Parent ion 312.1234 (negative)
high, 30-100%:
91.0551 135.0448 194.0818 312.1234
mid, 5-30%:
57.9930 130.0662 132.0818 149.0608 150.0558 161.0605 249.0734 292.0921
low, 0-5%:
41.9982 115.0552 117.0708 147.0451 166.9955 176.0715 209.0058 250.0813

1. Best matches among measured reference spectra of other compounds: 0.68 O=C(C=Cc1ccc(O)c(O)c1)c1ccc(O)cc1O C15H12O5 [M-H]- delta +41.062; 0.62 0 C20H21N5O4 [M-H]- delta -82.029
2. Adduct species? [M-H]-
3. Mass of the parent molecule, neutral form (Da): 313.1314
4. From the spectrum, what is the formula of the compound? C18H19NO4
5. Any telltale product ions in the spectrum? 41.9982 = cyanate
6. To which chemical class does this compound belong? Phenylpropanoic acids
7. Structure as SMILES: c1ccccc1CC(CN(O)C(=O)Cc1ccccc1)C(=O)O
8. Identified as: CPA inhibitor
9. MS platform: Orbitrap ID-X, MSn scans merged into one pseudo-MS2
10. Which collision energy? merged NCE 15/20/40/60
